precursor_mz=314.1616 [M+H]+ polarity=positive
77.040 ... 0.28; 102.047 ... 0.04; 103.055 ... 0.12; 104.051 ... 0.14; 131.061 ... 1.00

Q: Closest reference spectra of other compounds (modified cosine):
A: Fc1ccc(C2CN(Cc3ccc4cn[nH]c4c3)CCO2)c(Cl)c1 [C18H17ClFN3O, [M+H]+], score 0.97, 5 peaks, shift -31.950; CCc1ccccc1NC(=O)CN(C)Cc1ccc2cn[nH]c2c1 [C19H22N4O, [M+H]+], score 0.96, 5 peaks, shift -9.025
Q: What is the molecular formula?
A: C16H19N5O2
Q: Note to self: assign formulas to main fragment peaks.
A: 131.061 C8H7N2+; 77.040 C6H5+
Q: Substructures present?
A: secondary amine, benzene ring, pyrazole
Q: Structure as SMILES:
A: Cc1noc(C2CCC(CNCc3ccc4cn[nH]c4c3)O2)n1
Q: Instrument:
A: Bruker timsTOF Pro 2
Q: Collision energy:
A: 60 eV
Q: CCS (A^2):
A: 174.3
